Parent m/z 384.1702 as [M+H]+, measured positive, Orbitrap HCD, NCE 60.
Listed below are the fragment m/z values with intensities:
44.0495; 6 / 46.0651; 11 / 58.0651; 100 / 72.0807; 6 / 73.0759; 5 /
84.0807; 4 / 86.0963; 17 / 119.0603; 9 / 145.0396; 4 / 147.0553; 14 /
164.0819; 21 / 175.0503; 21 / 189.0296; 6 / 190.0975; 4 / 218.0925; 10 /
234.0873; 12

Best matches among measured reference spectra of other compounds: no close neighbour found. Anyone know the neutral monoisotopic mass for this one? 383.1627. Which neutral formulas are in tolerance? C16H25N5O4S (+0.5 ppm), C19H22ClN7 (+1.0 ppm), C24H21N3O2 (-1.2 ppm), C11H20F3N9O3 (-3.1 ppm), C15H29NO8S (+4.0 ppm); 41 CHNOPSFCl formulas within 5 ppm. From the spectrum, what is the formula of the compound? C16H25N5O4S. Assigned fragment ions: 175.0503 C9H7N2O2+, 86.0963 C5H12N+, 58.0651 C3H8N+. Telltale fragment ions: 58.0651 = dimethyliminium. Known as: 5-(4-{[3-(DIMETHYLAMINO)PROPYL]SULFAMOYL}-5-METHYLFURAN-2-YL)-N,N-DIMETHYL-1H-PYRAZOLE-4-CARBOXAMIDE. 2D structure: Cc1oc(-c2[nH]ncc2C(=O)N(C)C)cc1S(=O)(=O)NCCCN(C)C.
